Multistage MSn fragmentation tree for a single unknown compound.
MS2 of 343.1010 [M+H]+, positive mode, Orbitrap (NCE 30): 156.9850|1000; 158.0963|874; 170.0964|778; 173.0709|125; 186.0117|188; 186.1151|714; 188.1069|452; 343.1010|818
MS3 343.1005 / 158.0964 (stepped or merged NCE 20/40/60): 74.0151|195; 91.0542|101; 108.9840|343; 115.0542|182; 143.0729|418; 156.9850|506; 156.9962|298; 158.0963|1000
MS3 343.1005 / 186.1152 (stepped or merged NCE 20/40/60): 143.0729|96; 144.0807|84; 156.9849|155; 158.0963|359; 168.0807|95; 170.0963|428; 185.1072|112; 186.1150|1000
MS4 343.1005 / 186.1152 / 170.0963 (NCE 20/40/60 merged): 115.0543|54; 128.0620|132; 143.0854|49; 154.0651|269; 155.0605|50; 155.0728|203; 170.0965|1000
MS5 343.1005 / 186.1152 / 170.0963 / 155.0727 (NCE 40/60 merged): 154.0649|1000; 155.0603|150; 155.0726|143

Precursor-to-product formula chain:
C19H17ClFN2O+, minus C8H5ClFNO gives C11H12N+
C19H17ClFN2O+, minus C7H3ClFO gives C12H14N2+, minus H2N gives C12H12N+, minus CH3 gives C11H9N+
Question: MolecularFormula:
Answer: C19H16ClFN2O
Question: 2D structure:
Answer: Cn1cc2c3c(cccc31)CN(C(=O)c1cc(F)ccc1Cl)CC2
Question: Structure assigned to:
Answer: (2-CHLORO-5-FLUOROPHENYL)(1-METHYL-1,3,4,6-TETRAHYDRO-5H-AZEPINO[5,4,3-CD]INDOL-5-YL)METHANONE
